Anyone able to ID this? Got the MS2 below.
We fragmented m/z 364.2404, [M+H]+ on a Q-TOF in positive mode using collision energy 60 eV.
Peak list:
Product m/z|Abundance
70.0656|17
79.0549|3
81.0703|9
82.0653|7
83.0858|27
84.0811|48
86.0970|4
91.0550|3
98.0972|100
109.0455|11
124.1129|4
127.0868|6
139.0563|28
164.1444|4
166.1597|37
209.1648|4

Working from [M+H]+: M = 364.2404 - 1.0073 = 363.2331 Da.
Formula: C20H30FN3O2, +2.5 ppm, RDBE 7 (one of 23 candidates at 10 ppm).
Interpreting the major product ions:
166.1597 C11H20N+, loss of C9H11FN2O2
139.0563 C8H8FO+, loss of C12H23N3O
109.0455 C7H6F+, loss of C13H25N3O2; fluorobenzyl
98.0972 C6H12N+, loss of C14H19FN2O2
84.0811 C5H10N+, loss of C15H21FN2O2; tetrahydropyridinium (piperidine type)
83.0858 C6H11+, loss of C14H20FN3O2
82.0653 C5H8N+, loss of C15H23FN2O2
81.0703 C6H9+, loss of C14H22FN3O2
70.0656 C4H8N+, loss of C16H23FN2O2
Parts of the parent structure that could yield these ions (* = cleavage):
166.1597 *C1CCN(CC2CCCC2)CC1
139.0563 *Cc1cc(F)cc(OC)c1
109.0455 *Cc1cc(*)cc(F)c1
84.0811 *C1CCN(*)CC1
Note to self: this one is C1CN(CC2CCCC2)CCC1NC(=O)NCc1cc(F)cc(OC)c1, C20H30FN3O2.
